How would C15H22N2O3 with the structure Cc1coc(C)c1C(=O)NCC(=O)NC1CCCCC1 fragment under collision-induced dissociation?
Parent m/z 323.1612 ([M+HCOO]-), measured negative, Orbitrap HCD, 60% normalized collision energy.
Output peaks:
[41.998:8]
[44.998:100]
[95.050:5]
[181.099:2]
